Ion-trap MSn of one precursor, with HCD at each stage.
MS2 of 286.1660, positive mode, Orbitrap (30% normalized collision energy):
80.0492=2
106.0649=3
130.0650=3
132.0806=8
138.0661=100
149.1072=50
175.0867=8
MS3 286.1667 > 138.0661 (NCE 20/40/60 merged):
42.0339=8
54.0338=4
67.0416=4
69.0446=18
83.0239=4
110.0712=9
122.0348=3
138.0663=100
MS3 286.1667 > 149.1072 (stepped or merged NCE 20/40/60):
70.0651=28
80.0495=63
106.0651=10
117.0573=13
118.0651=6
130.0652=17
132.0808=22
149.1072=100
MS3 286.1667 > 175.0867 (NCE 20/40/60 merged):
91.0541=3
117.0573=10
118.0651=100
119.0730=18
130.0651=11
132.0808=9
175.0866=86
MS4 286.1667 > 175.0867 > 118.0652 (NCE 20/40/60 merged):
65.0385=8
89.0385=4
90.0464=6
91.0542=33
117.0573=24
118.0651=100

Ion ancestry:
C15H20N5O+ -(C9H12N2)-> C6H8N3O+
C15H20N5O+ -(C6H7N3O)-> C9H13N2+
C15H20N5O+ -(C5H9N3)-> C10H11N2O+ -(C2H3NO)-> C8H8N+
adduct	[M+H]+
formula	C15H19N5O
smiles	Cc1cc(NC(=O)N2CCCC2c2cccnc2)n(C)n1
